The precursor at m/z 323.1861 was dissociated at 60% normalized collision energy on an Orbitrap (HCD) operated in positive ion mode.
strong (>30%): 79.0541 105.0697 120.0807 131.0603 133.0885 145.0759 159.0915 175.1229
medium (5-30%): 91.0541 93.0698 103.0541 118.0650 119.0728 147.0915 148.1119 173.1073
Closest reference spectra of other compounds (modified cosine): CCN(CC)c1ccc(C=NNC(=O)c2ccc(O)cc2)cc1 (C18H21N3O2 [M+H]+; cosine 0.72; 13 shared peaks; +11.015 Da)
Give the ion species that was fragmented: [M+H]+
Q: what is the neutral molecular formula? C19H22N4O
Key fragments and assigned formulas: 175.1229 C11H15N2+, 131.0603 C8H7N2+, 105.0697 C8H9+
Q: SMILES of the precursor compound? CCN(CC)c1ccc(C=Nn2c(C)cc(C)c(C#N)c2=O)cc1
